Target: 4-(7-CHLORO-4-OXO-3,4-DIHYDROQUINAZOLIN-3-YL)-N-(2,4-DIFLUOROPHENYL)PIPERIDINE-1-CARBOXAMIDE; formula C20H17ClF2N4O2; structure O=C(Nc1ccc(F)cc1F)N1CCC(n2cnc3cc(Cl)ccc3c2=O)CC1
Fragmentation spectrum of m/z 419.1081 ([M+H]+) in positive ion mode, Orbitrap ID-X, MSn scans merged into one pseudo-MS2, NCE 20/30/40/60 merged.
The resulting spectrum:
Intense, above 30% of base peak: [67.0540 [C5H7+], 163.0056 [C8H4ClN2+], 181.0162 [C8H6ClN2O+], 290.0690 [C14H13ClN3O2+]]
Moderate, 5-30%: [55.0539 [C4H7+], 56.0492 [C3H6N+], 84.0804 [C5H10N+], 100.0181, 110.0597 [C6H8NO+], 138.0103, 219.0319 [C11H8ClN2O+], 239.0988 [C12H13F2N2O+], 247.0632 [C13H12ClN2O+]]
Faint, below 5%: [65.0384 [C5H5+], 164.0009, 419.1063 [C20H18ClF2N4O2+]]
